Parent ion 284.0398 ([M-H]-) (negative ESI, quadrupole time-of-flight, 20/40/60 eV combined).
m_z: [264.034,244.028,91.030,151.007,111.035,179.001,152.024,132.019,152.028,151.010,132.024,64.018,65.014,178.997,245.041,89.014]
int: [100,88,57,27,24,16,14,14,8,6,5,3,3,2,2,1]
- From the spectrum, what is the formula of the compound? C12H10ClF2N3O
- Assign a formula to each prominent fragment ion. 264.034 C12H8ClFN3O-; 244.028 C12H7ClN3O-; 179.001 C8H4ClN2O-; 152.024 C9H2N3-; 151.007 C7H4ClN2-; 132.019 C6H2N3O-; 64.018 C4H2N-
- Neutral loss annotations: FH (hydrogen fluoride) to 264.034
- Detected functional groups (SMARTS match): benzene ring, aryl chloride
- Predicted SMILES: FC1(F)CC(Nc2nnc(-c3cccc(Cl)c3)o2)C1
